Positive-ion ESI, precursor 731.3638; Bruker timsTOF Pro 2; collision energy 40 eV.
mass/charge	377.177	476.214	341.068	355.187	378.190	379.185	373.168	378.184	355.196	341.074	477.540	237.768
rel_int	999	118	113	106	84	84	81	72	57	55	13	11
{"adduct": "[2M+Na]+", "neutral_mass": "354.1856", "formula": "C20H23FN4O", "precursor_ion": "C40H46F2N8NaO2+"}
